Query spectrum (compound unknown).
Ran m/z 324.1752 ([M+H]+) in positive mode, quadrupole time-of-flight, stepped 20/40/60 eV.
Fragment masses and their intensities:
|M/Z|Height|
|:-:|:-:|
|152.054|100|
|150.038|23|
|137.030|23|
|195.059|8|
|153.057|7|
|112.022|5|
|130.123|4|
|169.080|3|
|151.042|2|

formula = C16H25N3O2S
smiles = COCC1(CNC(=O)NC(c2ncc(C)s2)C2CC2)CCC1
